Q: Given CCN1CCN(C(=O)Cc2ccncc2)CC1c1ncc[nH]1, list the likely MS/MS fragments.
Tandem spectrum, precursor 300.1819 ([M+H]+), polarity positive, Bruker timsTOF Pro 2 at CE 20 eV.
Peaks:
minor at m/z 300.1811.
intermediate at m/z 120.0448 / 232.1449.
dominant at m/z 113.1076 / 181.1454.
